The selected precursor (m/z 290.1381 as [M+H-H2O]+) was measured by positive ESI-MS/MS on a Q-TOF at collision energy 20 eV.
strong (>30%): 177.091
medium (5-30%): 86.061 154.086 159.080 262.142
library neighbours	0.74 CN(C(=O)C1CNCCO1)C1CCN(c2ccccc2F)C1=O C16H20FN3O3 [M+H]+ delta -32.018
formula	C16H21NO5
fragments	262.142 C15H20NO3+; 177.091 C11H13O2+; 159.080 C11H11O+; 154.086 C8H12NO2+; 86.061 C4H8NO+
smiles	Cc1ccccc1OCCCC(=O)N1CCOCC1C(=O)O
